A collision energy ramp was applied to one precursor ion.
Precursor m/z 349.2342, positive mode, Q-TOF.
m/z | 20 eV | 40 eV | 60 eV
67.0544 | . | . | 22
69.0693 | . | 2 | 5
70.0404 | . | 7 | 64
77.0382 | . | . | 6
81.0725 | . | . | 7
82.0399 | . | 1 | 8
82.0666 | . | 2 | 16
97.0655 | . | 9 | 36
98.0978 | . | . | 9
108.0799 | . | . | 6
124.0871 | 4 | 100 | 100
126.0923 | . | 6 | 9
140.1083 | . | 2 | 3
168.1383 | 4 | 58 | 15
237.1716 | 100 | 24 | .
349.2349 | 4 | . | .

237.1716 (C12H21N4O+) dominates at low energy and 124.0871 (C6H10N3+) at high energy.
What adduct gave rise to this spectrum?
[M+H]+
Q: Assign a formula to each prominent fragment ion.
237.1716 C12H21N4O+; 168.1383 C10H18NO+; 124.0871 C6H10N3+; 97.0655 C6H9O+; 82.0666 C5H8N+; 70.0404 C2H4N3+; 67.0544 C5H7+
What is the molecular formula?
C17H28N6O2
Structure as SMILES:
CC(CCn1cncn1)NC(c1nc(C(C)C)no1)C1CCOCC1
Name:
[(oxan-4-yl)[3-(propan-2-yl)-1,2,4-oxadiazol-5-yl]methyl][4-(1H-1,2,4-triazol-1-yl)butan-2-yl]amine
